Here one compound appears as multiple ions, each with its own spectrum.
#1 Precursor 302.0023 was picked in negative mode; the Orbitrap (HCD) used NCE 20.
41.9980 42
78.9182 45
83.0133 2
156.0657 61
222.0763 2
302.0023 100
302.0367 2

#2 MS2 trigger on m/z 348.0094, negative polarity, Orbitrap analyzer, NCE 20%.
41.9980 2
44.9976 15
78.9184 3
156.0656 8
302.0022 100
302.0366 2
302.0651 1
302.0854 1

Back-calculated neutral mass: 303.0096 from 302.0023 as [M-H]-, 303.0112 from 348.0094 as [M+HCOO]-.
Write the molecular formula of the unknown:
C11H14BrNO4
Key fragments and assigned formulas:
from the [M-H]- precursor, 78.9182 Br-, 41.9980 CNO-
Predicted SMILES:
O=C(NCC1(O)CCOCC1)c1ccc(Br)o1
